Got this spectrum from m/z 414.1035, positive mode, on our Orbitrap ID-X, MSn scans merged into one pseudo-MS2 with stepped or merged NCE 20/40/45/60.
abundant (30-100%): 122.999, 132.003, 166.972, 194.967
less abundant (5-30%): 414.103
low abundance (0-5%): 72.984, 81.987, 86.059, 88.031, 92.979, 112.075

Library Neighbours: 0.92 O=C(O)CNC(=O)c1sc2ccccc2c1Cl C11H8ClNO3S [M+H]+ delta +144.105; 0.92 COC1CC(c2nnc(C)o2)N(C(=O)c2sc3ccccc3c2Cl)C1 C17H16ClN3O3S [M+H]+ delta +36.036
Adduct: [M+H]+
Neutral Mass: 413.0965
Formula: C21H20ClN3O2S
Fragments: 194.967 C9H4ClOS+; 166.972 C8H4ClS+; 132.003 C8H4S+
Smiles: CC(=O)N1CCN(c2ccccc2NC(=O)c2sc3ccccc3c2Cl)CC1
Name: N-[2-(4-acetyl-1-piperazinyl)phenyl]-3-chloro-1-benzothiophene-2-carboxamide
